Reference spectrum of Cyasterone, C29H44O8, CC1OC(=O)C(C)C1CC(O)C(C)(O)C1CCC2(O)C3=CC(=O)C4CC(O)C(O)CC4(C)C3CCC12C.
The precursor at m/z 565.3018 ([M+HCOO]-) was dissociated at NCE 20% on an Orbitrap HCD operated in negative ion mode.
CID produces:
strong (>30%): 519.2959 [C29H43O8-] 565.3020
medium (5-30%): 44.9977 [CHO2-] 199.0968 [C10H15O4-] 319.1907 [C19H27O4-]
